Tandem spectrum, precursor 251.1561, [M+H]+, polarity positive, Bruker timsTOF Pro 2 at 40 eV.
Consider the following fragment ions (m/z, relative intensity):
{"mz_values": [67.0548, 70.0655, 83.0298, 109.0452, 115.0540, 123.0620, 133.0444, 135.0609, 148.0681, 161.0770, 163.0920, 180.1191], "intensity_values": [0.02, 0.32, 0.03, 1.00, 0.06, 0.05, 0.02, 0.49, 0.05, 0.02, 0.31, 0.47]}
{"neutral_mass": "250.1481", "precursor_ion": "C14H20FN2O+", "fragments": "180.1191 C11H15FN+, 135.0609 C9H8F+, 109.0452 C7H6F+", "diagnostic_ions": "109.0452 = fluorobenzyl, 70.0655 = pyrrolinium (proline/pyrrolidine immonium)", "formula": "C14H19FN2O", "rdbe": "6", "groups": "amide, primary amine, benzene ring, pyrrolidine, aryl fluoride", "smiles": "CC(N)C(=O)N1CCCC1Cc1cccc(F)c1"}
